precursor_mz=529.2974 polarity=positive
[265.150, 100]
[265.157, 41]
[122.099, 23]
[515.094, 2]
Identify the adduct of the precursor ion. [2M+H]+. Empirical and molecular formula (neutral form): C12H19F3N2O. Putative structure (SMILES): O=C1CC(CN2CCCC(CC(F)(F)F)C2)CN1. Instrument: Bruker timsTOF Pro 2. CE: 20/40/60 eV combined. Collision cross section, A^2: 208.7.
